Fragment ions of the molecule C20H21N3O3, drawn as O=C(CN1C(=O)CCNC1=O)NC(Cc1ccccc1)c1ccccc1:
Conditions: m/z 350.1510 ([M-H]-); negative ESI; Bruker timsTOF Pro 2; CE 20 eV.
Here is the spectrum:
127.052 [0.33] 216.090 [0.07] 307.147 [1.00]
CCS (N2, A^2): 184.2
